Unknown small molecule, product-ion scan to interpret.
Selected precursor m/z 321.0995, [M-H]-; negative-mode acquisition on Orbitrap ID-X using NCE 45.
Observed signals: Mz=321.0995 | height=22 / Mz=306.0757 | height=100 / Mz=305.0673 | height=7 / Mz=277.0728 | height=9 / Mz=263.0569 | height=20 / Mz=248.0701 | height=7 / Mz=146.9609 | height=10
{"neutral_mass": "322.1066", "formula": "C17H14N4O3", "rdbe": "13", "groups": "methoxy, benzene ring, pyrimidine", "smiles": "[nH]1c(=O)n2nc(-c3cc(OC)cc(OC)c3)nc2c2ccccc12"}
